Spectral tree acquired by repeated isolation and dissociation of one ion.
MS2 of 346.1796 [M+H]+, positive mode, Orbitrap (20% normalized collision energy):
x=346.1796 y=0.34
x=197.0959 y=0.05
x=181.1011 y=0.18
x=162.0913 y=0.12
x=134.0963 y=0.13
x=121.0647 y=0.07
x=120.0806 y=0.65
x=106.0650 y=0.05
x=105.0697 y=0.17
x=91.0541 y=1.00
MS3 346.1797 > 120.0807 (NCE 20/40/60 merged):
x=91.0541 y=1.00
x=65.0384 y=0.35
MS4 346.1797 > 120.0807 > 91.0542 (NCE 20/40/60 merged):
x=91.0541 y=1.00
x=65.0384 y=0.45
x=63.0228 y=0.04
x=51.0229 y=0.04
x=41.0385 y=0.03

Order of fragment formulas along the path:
C23H24NO2+ -(C15H14O2)-> C8H10N+ -(CH3N)-> C7H7+
Neutral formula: C23H23NO2. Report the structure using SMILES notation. CC(Oc1ccccc1)C(=O)N(Cc1ccccc1)Cc1ccccc1.
